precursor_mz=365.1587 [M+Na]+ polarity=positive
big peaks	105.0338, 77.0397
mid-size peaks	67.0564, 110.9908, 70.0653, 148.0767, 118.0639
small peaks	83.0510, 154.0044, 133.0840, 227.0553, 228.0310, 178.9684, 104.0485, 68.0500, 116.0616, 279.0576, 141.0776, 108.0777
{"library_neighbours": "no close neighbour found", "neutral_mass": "342.1692", "candidate_formulas": "C10H24ClFN8O2 (0.0 ppm), C18H22N4O3 (+0.8 ppm), C16H24F2N4S (+1.5 ppm), C17H27ClN2O3 (-4.5 ppm); 49 CHNOPSFCl formulas within 10 ppm", "formula": "C18H22N4O3", "fragments": "148.0767 C9H10NO+, 118.0639 C8H8N+, 105.0338 C7H5O+, 83.0510 C5H7O+, 77.0397 C6H5+, 70.0653 C4H8N+", "smiles": "c1cccc(C(=O)N2CCCC2c2nc(C(C)(C)NC(C)=O)no2)c1", "instrument": "Bruker timsTOF Pro 2", "collision_energy": "60 eV", "ccs": "186.4"}
